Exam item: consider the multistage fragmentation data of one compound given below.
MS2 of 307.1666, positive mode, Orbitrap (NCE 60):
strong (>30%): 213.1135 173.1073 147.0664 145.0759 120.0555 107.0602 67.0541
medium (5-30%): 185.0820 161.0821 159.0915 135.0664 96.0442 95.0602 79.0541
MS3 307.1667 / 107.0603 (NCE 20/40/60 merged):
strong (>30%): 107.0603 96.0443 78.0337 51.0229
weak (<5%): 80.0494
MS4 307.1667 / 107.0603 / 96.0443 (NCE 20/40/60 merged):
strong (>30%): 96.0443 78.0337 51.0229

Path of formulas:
C17H19N6+, minus C11H12N4 gives C6H7N2+
adduct	[M+H]+
formula	C17H18N6
smiles	c1ccc(N2CC3CCN(c4ccc5nccn5n4)C3C2)nc1
